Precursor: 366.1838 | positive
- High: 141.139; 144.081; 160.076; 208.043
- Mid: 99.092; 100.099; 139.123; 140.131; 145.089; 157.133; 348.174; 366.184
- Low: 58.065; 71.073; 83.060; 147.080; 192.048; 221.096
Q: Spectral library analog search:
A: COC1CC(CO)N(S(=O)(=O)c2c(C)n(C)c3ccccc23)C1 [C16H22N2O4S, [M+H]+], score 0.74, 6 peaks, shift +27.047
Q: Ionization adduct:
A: [M+H]+
Q: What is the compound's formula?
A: C18H27N3O3S
Q: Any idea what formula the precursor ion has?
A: C18H28N3O3S+
Q: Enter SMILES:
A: c12ccccc1n(C)c(C)c2S(=O)(=O)N1CCN(CC(C)(C)O)CC1
Q: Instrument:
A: Orbitrap ID-X
Q: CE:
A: NCE 30
